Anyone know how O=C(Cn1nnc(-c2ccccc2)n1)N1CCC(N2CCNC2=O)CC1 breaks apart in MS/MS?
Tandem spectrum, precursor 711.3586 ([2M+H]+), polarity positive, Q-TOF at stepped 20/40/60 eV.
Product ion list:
above 30% of base peak:
328.1775; 356.1830 [C17H22N7O2+]
5-30%:
194.1295 [C10H16N3O+]; 196.1088 [C9H14N3O2+]; 225.1353
below 5%:
87.0556 [C3H7N2O+]; 108.0815 [C7H10N+]; 121.0769 [C7H9N2+]; 125.0719 [C6H9N2O+]; 139.0877 [C7H11N2O+]; 153.1031 [C8H13N2O+]; 711.3595
